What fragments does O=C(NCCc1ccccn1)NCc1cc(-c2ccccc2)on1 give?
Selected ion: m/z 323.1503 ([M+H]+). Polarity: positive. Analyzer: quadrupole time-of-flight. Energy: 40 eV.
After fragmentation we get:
high (>30%)	106.066 [C7H8N+] / 149.072 [C8H9N2O+]
mid (5-30%)	78.035 [C5H4N+]
low (<5%)	123.092 [C7H11N2+] / 94.066 [C6H8N+] / 105.034 / 130.066 [C9H8N+]
